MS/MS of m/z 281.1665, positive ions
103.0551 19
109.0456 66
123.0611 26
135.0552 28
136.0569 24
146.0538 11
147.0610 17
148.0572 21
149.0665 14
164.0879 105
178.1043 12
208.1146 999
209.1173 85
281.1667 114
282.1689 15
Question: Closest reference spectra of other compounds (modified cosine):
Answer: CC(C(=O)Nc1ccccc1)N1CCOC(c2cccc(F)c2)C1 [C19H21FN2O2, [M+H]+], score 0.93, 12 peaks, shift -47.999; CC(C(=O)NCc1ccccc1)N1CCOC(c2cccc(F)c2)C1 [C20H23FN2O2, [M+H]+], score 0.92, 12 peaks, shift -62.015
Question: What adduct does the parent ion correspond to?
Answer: [M+H]+
Question: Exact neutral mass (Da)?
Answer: 280.1587
Question: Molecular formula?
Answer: C15H21FN2O2
Question: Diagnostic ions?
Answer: 109.0456 = fluorobenzyl
Question: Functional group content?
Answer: amide, tertiary amine, benzene ring, morpholine, aryl fluoride
Question: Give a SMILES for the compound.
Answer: CC(C(=O)N(C)C)N1CCOC(c2cccc(F)c2)C1
Question: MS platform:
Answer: Bruker timsTOF Pro 2
Question: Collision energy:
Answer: 20/40/60 eV combined
Question: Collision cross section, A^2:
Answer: 167.0
